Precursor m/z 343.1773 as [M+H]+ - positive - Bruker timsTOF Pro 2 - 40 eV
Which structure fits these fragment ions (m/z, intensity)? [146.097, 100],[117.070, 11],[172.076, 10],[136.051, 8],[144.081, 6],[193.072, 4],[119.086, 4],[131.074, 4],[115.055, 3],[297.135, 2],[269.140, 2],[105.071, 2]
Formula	C18H22N4O3
Smiles	CCOC(=O)c1cnn(C)c1NC(=O)CN1CCc2ccccc2C1
